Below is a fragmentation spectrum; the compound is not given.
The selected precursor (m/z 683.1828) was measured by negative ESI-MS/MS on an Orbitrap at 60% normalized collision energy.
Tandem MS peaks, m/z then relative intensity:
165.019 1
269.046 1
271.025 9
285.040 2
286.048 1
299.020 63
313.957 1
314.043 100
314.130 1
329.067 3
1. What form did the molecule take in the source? [M+HCOO]-
2. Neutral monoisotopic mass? 638.1847
3. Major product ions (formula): 329.067 C17H13O7-, 314.043 C16H10O7-, 299.020 C15H7O7-, 271.025 C14H7O6-
4. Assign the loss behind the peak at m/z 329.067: C13H22O11
5. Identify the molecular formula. C29H34O16
6. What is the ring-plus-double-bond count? 13
7. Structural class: Flavonoids
8. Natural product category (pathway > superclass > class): Shikimates and Phenylpropanoids / Flavonoids
9. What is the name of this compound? Ombuoside
10. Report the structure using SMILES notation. COc1cc(O)c2c(=O)c(OC3OC(COC4OC(C)C(O)C(O)C4O)C(O)C(O)C3O)c(-c3ccc(OC)c(O)c3)oc2c1
